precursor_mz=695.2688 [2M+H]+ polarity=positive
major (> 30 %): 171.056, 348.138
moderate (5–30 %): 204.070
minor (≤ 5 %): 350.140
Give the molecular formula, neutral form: C17H21N3O3S
Exercise: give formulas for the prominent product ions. 204.070 C8H14NO3S+, 171.056 C10H7N2O+
Connectivity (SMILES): CS(=O)(=O)CC1CCCN(C(=O)c2cnn(-c3ccccc3)c2)C1
Instrument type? Bruker timsTOF Pro 2
Energy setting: 40 eV
CCS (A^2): 240.2
